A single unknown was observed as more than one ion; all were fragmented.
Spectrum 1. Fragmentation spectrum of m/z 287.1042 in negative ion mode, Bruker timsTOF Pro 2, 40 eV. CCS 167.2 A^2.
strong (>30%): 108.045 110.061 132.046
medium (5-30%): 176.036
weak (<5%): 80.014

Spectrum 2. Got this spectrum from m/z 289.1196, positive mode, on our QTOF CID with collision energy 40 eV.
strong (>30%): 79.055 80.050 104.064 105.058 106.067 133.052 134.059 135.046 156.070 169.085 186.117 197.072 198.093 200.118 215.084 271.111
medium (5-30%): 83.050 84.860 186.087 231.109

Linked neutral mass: 288.1115 from 287.1042 as [M-H]-; 288.1123 from 289.1196 as [M+H]+
{"formula": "C15H16N2O4", "fragments": "from the [M-H]- precursor, 176.036 C9H6NO3-, 132.046 C8H6NO-, 110.061 C6H8NO-, 108.045 C6H6NO-, 80.014 C4H2NO-", "smiles": "Cc1ccc(C(=O)O)cc1NC(=O)C1(C#N)CCOCC1", "name": "3-(4-cyanooxane-4-amido)-4-methylbenzoic acid"}
